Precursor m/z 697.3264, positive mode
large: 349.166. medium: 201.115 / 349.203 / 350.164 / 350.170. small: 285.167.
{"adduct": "[2M+H]+", "formula": "C20H20N4O2", "fragments": "349.166 C20H21N4O2+; 201.115 C11H13N4+", "smiles": "Cc1ccccc1C(C(=O)O)N1CCn2c(nnc2-c2ccccc2)C1", "instrument": "Bruker timsTOF Pro 2", "collision_energy": "40 eV", "ccs": "273.1"}
